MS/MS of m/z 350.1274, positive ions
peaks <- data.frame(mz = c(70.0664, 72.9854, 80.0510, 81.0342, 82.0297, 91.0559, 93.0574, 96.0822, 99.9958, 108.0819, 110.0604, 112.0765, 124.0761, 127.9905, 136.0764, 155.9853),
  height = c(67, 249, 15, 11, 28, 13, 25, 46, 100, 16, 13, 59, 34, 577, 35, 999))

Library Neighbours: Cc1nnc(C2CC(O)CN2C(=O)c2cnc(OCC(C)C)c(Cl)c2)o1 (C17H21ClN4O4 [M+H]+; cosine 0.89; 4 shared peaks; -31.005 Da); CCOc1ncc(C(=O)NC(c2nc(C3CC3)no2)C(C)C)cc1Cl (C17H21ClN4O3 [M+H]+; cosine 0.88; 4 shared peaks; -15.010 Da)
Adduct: [M+H]+
Neutral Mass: 349.1193
Formula: C17H20ClN3O3
Fragments: 155.9853 C6H3ClNO2+; 127.9905 C5H3ClNO+; 99.9958 C4H3ClN+
Diagnostic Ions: 70.0664 = pyrrolinium (proline/pyrrolidine immonium)
Rdbe: 9
Smiles: Cc1cc(C2CCCN2C(=O)c2cnc(OC(C)C)c(Cl)c2)on1
Instrument: Bruker timsTOF Pro 2
Collision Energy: 60 eV
Ccs: 259.7
